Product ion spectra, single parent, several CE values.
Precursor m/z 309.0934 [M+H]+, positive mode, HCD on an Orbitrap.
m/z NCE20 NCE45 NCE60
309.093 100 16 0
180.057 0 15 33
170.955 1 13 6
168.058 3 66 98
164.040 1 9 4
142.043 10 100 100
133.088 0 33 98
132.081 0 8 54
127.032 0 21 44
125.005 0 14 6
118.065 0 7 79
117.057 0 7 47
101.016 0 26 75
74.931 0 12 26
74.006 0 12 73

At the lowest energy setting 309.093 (C14H18ClN4S+) is the base peak; at the highest, 142.043 (C5H8N3S+) is.
Major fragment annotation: 180.057 C10H11ClN+, 168.058 C9H11ClN+, 142.043 C5H8N3S+, 133.088 C9H11N+, 132.081 C9H10N+, 127.032 C5H7N2S+, 118.065 C8H8N+, 117.057 C8H7N+
Molecular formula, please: C14H17ClN4S
Structural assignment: Cc1nsc(N2CCN(c3cc(Cl)ccc3C)CC2)n1
